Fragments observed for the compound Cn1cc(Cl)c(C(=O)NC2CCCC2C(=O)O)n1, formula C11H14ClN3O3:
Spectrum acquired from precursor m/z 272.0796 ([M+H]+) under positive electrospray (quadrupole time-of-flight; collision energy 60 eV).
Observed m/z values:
Mass:
65.038,67.054,73.979,79.029,80.037,87.995,95.049,143.001
Height:
13,28,6,3,21,12,56,100
Ion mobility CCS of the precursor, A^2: 154.9
